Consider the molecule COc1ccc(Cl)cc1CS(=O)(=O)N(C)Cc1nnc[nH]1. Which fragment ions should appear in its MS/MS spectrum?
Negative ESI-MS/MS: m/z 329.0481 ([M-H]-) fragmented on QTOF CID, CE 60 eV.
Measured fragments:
168.020; 0.04 / 154.989; 0.05 / 152.026; 0.02 / 150.010; 0.04 / 140.027; 0.22 / 140.003; 0.14 / 126.996; 0.05 [C6H4ClO-] / 116.050; 0.02 / 111.068; 0.96 [C4H7N4-] / 111.000; 0.05 [C6H4Cl-] / 109.052; 0.11 [C4H5N4-] / 92.989; 0.58 [CH3NO2S-] / 91.979; 0.02 [CH2NO2S-] / 82.041; 0.09 [C3H4N3-] / 81.033; 1.00 / 68.025; 0.11 [C2H2N3-] / 64.971; 0.04 [HO2S-] / 63.963; 0.26 [O2S-]
Ion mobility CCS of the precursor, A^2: 168.0
